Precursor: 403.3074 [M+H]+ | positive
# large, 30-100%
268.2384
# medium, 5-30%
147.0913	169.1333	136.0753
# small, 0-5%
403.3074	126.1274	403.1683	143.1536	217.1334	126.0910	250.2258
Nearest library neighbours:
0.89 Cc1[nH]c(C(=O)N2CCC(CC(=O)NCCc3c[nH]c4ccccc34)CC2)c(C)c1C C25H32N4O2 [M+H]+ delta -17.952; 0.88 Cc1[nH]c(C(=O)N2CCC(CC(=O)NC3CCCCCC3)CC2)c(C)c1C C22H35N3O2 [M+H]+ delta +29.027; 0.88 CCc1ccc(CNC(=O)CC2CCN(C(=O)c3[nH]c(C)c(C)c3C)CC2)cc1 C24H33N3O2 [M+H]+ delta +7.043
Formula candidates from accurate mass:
C16H38N10S (-0.1 ppm), C23H38N4O2 (+1.6 ppm), C23H46OS2 (+2.8 ppm); 10 CHNOPSFCl formulas within 5 ppm
Molecular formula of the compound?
C23H38N4O2
Molecular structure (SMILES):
Cc1[nH]c(C(=O)N2CCC(CC(=O)NCCN3CCCCCC3)CC2)c(C)c1C
Instrument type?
Orbitrap ID-X
Collision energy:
30% (normalized)
